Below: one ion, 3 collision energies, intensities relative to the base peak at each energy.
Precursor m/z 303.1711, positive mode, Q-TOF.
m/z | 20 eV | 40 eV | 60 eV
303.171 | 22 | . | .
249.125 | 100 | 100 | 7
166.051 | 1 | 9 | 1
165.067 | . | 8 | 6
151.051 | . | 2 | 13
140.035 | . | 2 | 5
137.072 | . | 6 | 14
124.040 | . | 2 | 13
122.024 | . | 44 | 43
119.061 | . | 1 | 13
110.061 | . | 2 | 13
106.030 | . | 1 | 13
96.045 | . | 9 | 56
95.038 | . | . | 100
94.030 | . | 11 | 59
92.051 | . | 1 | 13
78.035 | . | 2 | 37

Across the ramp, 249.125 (C13H17N2O3+) is the base peak at the low end and 95.038 (C5H5NO+) at the high end.
Which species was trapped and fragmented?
[M+H]+
Main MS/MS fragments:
249.125 C13H17N2O3+, 151.051 C7H7N2O2+, 137.072 C7H9N2O+, 124.040 C6H6NO2+, 122.024 C6H4NO2+, 119.061 C7H7N2+, 110.061 C6H8NO+, 106.030 C6H4NO+
Formula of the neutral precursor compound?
C17H22N2O3
Which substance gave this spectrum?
4-(2-cyclobutoxypyridine-4-carbonyl)-2-cyclopropylmorpholine
SMILES:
O=C(c1ccnc(OC2CCC2)c1)N1CCOC(C2CC2)C1
